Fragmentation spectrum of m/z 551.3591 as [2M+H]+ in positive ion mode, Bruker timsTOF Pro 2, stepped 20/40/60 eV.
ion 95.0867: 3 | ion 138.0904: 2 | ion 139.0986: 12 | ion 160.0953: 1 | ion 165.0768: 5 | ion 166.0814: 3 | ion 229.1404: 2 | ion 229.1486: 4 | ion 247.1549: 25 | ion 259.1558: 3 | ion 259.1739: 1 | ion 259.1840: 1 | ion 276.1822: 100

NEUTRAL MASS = 275.1746
FORMULA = C14H21N5O
SMILES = O=C(Nc1cc2n(n1)CCNC2)C1NCC12CCCC2
